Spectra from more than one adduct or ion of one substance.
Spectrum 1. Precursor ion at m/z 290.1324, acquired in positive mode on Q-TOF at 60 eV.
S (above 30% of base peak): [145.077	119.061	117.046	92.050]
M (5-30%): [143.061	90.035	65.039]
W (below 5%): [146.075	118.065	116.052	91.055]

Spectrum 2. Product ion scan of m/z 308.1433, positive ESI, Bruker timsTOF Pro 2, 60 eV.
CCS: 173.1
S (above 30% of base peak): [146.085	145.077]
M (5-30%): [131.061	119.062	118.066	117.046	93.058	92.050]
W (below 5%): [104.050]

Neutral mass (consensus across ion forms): 307.1357 from 290.1324 as [M+H-H2O]+; 307.1360 from 308.1433 as [M+H]+
Formula	C15H21N3O2S
Fragments	from the [M+H]+ precursor, 146.085 C9H10N2+; 145.077 C9H9N2+; 131.061 C8H7N2+; 117.046 C7H5N2+
Smiles	Cc1cccc2nc(CS(=O)CC(=O)NC(C)(C)C)cn12
Name	N-tert-butyl-2-({5-methylimidazo[1,2-a]pyridin-2-yl}methanesulfinyl)acetamide
